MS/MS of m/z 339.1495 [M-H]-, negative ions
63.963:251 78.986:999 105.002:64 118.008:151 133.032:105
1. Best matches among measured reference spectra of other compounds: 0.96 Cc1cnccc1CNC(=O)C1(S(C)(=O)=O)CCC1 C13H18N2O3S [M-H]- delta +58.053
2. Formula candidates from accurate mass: C15H24N4O3S (-0.4 ppm), C13H18F2N8O (-1.1 ppm), C12H22F6N2O2 (-5.2 ppm); 46 CHNOPSFCl formulas within 10 ppm
3. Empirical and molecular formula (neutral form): C15H24N4O3S
4. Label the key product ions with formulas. 133.032 C5H9O2S-, 105.002 C3H5O2S-, 78.986 CH3O2S-, 63.963 O2S-
5. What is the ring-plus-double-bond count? 6
6. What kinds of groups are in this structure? amide, sulfone, piperidine, pyrazole
7. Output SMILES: Cn1nccc1N1CCCC(NC(=O)C2(S(C)(=O)=O)CCC2)C1
8. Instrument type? Bruker timsTOF Pro 2
9. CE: 60 eV
10. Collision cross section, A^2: 181.2
